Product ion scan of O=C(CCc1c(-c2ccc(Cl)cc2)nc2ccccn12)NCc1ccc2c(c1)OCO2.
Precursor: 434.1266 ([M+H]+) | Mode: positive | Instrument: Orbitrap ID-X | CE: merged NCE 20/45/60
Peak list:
79.054 ; intensité 0.03 / 135.044 ; intensité 1.00 / 205.076 ; intensité 0.02 / 206.084 ; intensité 0.15 / 241.053 ; intensité 0.52 / 242.060 ; intensité 0.07 / 255.068 ; intensité 0.02 / 283.064 ; intensité 0.02 / 434.126 ; intensité 0.69
